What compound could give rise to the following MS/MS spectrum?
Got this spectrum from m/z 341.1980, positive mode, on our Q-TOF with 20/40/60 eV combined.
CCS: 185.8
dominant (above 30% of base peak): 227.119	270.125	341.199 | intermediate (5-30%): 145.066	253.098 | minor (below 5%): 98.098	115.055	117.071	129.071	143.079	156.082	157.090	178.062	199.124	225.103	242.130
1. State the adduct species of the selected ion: [M+H]+
2. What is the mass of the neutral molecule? 340.1899
3. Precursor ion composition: C19H25N4O2+
4. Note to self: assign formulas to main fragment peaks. 270.125 C15H16N3O2+; 253.098 C15H13N2O2+; 227.119 C14H15N2O+
5. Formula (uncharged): C19H24N4O2
6. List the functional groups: lactam; tertiary amine; urea; benzene ring; pyrrolidine
7. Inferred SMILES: Cc1ccc(C2NC(=O)NC3=C2C(=O)N(CCN2CCCC2)C3)cc1
